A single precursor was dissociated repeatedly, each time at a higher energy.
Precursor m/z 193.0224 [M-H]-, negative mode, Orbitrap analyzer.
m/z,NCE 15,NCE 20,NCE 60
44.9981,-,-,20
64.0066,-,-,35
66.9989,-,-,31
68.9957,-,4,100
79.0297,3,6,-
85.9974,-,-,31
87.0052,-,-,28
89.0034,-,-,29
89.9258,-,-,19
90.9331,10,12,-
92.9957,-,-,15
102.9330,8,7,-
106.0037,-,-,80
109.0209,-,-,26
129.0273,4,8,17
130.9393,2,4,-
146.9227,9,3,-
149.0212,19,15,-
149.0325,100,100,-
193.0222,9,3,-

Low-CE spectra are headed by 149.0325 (C5H4F3N2-); high-CE spectra are headed by 68.9957 (CF3-).
1. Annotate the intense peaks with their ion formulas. 149.0325 C5H4F3N2-; 129.0273 C5H3F2N2-; 109.0209 C5H2FN2-; 68.9957 CF3-; 64.0066 C3N2-; 44.9981 CHO2-
2. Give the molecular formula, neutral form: C6H5F3N2O2
3. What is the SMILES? Cn1ncc(C(=O)O)c1C(F)(F)F
